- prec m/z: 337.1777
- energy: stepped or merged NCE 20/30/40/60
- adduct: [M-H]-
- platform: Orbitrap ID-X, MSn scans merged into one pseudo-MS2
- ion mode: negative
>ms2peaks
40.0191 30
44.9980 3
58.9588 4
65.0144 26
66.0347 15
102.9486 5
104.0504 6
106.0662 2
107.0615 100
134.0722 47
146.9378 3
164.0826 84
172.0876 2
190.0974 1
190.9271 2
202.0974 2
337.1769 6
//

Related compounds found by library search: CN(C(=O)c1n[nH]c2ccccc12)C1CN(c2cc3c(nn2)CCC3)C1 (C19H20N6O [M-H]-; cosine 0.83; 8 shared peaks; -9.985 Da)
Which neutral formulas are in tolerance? C18H22N6O (-1.6 ppm), C17H26N2O5 (+2.4 ppm), C15H23FN6O2 (-5.0 ppm); 19 CHNOPSFCl formulas within 5 ppm
Deduce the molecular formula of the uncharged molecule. C18H22N6O
Structure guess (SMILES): CN(C(=O)c1cc(C2CC2)[nH]n1)C1CN(c2cc3c(nn2)CCC3)C1
